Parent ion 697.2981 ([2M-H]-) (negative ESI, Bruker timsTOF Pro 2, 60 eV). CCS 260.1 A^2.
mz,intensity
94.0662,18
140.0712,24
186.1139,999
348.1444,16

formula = C18H23NO6
fragments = 186.1139 C9H16NO3-
smiles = O=C(Cc1ccc2c(c1)OCO2)NC1(C(=O)O)CC(OCC)C1(C)C
